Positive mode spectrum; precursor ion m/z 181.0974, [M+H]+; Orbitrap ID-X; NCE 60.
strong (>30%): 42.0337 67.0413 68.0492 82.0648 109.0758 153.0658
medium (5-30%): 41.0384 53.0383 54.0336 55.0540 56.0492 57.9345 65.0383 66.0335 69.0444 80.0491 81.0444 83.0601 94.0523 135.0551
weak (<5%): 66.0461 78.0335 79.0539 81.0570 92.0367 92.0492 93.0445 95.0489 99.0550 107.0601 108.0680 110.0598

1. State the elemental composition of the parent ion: C9H13N2O2+
2. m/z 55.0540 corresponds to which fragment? C4H7+
3. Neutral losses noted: C2H4 (ethylene) to 153.0658
4. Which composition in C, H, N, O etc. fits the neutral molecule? C9H12N2O2
5. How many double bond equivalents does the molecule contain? 5
6. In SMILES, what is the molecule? Cn1ncc(C(=O)O)c1C1CCC1
